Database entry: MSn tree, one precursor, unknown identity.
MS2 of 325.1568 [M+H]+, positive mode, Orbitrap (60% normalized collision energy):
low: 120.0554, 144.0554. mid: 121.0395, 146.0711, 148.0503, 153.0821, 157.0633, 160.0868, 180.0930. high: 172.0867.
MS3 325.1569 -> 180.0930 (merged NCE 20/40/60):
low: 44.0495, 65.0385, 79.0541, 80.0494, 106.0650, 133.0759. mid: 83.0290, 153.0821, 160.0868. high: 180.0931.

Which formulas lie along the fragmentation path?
C17H18FN6+ -(C8H7N3)-> C9H11FN3+
FORMULA	C17H17FN6
SMILES	N#Cc1cccc(N2CCN(c3ncnc(C4CC4)c3F)CC2)n1
